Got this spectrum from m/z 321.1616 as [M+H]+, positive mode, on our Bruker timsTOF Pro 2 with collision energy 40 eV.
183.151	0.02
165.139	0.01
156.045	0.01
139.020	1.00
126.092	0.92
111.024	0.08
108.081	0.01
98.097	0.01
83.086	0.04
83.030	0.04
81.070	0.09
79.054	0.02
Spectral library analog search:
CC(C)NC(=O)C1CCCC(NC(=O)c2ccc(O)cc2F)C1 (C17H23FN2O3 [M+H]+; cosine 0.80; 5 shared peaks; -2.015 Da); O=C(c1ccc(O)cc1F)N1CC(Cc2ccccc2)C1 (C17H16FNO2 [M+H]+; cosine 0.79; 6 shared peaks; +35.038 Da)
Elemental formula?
C17H21FN2O3
Determine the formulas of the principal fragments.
139.020 C7H4FO2+; 126.092 C7H12NO+; 81.070 C6H9+
Substructure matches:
amide; phenol; benzene ring; aryl fluoride
Q: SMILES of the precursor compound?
O=C(NC1CCCC(C(=O)NC2CC2)C1)c1cc(F)ccc1O
